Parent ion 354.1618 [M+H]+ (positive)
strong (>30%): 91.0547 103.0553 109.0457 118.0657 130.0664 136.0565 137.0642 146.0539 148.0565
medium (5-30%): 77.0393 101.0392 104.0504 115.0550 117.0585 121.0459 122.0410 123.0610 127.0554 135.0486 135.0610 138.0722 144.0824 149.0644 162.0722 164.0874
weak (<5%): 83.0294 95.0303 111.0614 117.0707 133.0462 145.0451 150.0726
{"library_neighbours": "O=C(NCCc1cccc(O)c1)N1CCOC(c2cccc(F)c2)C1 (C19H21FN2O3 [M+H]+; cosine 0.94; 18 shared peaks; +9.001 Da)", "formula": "C20H20FN3O2", "fragments": "137.0642 C8H8FN+, 136.0565 C8H7FN+, 109.0457 C7H6F+", "smiles": "CC(NC(=O)N1CCOC(c2cccc(F)c2)C1)c1cccc(C#N)c1", "instrument": "Bruker timsTOF Pro 2", "collision_energy": "60 eV", "ccs": "186.1"}
